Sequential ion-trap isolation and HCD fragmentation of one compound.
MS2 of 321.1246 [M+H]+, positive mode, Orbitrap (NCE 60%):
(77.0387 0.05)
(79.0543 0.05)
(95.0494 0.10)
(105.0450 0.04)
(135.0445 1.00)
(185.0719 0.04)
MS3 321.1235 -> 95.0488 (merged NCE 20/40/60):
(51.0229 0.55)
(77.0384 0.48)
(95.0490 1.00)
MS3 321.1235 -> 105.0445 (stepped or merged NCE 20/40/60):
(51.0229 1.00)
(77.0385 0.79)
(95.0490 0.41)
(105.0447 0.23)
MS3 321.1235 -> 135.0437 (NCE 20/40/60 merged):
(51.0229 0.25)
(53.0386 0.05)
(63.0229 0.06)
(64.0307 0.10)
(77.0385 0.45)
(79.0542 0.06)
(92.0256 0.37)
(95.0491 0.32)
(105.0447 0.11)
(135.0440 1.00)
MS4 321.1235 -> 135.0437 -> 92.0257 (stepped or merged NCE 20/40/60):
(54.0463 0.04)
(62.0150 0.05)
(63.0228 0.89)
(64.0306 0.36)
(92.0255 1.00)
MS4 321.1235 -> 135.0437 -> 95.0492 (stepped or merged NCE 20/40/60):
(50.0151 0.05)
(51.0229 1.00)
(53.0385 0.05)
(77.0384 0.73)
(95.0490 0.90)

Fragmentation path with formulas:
C19H17N2O3+ -(C13H10N2O2)-> C6H7O+
C19H17N2O3+ -(C11H10N2O)-> C8H7O2+ -(C2H3O)-> C6H4O+
C19H17N2O3+ -(C11H10N2O)-> C8H7O2+ -(C2O)-> C6H7O+
Q: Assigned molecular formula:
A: C19H16N2O3
Q: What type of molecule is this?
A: Isoquinolines and derivatives / Isoquinolones and derivatives
Q: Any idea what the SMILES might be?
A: COc1ccccc1C(=O)N1CCn2c1cc1ccccc1c2=O
Q: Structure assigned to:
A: 1-(2-methoxybenzoyl)-2,3-dihydroimidazo[1,2-b]isoquinolin-5(1H)-one
